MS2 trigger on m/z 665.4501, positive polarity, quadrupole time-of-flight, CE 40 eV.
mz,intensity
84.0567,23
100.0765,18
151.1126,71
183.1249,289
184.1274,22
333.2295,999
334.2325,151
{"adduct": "[2M+H]+", "formula": "C18H28N4O2", "precursor_ion": "C36H57N8O4+", "fragments": "333.2295 C18H29N4O2+; 183.1249 C8H15N4O+; 151.1126 C10H15O+", "smiles": "Cn1cnnc1C1CC(OC)CN1C(=O)C=C1CCC(C)(C)CC1"}
